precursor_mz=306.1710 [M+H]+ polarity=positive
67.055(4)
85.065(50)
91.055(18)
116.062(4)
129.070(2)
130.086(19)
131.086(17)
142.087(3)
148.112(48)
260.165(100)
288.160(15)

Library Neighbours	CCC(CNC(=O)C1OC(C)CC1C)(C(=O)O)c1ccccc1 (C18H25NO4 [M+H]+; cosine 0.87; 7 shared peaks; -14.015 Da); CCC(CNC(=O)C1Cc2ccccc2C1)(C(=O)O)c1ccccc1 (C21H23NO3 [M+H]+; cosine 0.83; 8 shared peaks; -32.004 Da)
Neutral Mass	305.1627
Formula	C17H23NO4
Precursor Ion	C17H24NO4+
Fragments	260.165 C16H22NO2+; 148.112 C10H14N+; 85.065 C5H9O+
Smiles	CCC(CNC(=O)C1CCCCO1)(C(=O)O)c1ccccc1
Instrument	Bruker timsTOF Pro 2
Collision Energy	stepped 20/40/60 eV
